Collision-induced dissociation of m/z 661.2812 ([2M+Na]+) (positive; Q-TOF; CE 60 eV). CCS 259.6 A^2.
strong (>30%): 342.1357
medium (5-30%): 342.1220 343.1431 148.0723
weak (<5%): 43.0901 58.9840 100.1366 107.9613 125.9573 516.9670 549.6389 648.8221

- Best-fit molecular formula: C15H21N5OS
- Main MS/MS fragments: 342.1357 C15H21N5NaOS+
- Annotation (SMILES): Cc1c(C(=O)N2CCC(c3nccs3)CC2)nnn1C(C)C
